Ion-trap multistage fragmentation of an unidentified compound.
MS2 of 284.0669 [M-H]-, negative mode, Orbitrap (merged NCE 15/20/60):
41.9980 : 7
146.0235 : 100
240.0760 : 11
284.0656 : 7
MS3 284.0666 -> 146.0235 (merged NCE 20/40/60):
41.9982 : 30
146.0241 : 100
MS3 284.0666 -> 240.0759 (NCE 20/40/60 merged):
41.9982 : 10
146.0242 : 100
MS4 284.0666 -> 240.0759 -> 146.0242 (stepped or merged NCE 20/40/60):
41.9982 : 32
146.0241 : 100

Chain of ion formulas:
C14H10N3O4- -(CO2)-> C13H10N3O2- -(C5H6N2)-> C8H4NO2-
What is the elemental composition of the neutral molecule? C14H11N3O4. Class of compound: Carboxylic acids and derivatives / Amino acids, peptides, and analogues. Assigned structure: O=C(O)C(Cc1cnc[nH]1)N1C(=O)c2ccccc2C1=O.
